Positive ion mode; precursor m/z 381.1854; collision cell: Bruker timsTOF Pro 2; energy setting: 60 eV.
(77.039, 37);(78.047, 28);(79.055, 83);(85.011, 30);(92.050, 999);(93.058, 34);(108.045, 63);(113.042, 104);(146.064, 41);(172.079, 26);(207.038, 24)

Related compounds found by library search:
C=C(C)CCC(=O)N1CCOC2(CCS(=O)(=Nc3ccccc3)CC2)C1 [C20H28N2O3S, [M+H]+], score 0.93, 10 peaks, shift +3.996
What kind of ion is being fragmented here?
[M+H]+
MolecularFormula:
C19H28N2O4S
Proposed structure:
CC(C)C(O)C(=O)N1CCOC2(CCS(=O)(=Nc3ccccc3)CC2)C1
